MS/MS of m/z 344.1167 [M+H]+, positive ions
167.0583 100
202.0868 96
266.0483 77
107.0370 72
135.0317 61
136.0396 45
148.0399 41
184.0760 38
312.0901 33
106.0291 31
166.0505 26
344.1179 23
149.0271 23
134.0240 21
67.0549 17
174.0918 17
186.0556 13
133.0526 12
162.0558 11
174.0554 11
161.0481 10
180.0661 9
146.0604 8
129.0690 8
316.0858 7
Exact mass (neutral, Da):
343.1090
Formula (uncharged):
C15H21NO6S
What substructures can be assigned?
ester, phenol, methoxy, aniline nitrogen, sulfonamide, benzene ring
Structure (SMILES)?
CCOC(CS(=O)(=O)Nc1c(O)cccc1C(=O)OC)C1CC1
Instrument:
Bruker timsTOF Pro 2
Energy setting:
stepped 20/40/60 eV
CCS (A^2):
174.5
